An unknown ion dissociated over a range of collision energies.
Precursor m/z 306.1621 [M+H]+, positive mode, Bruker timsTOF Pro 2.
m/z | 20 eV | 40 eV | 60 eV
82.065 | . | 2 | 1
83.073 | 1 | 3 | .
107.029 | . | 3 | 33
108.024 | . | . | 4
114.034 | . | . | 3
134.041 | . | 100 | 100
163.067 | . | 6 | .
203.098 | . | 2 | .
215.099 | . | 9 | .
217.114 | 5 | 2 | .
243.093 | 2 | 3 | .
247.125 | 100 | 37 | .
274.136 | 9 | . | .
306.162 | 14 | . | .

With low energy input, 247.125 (C14H16FN2O+) is the prominent product ion; with high energy input, 134.041 (C8H5FN+) is.
Question: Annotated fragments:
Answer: 247.125 C14H16FN2O+, 134.041 C8H5FN+, 107.029 C7H4F+
Question: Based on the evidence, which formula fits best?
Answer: C16H20FN3O2
Question: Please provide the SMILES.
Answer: CNC(=O)C1(COC)CCCN1Cc1cccc(C#N)c1F
